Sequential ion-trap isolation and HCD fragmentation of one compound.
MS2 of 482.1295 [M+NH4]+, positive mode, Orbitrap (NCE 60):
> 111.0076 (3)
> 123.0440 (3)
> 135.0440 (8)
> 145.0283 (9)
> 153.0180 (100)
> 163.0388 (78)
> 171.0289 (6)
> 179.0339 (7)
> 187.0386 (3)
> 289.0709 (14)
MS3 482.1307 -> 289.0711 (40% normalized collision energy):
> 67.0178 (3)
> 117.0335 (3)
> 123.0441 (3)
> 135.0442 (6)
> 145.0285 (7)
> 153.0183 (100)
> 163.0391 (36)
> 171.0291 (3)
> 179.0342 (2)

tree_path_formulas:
C21H24NO12+ -(C6H11NO6)-> C15H13O6+
formula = C21H20O12
class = Phenylpropanoids and polyketides > Flavonoids > Flavonoid glycosides
name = Eriodictyol 7-O-glucuronide
smiles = O=C1CC(c2ccc(O)c(O)c2)Oc2cc(OC3OC(C(=O)O)C(O)C(O)C3O)cc(O)c21
main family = Asteraceae
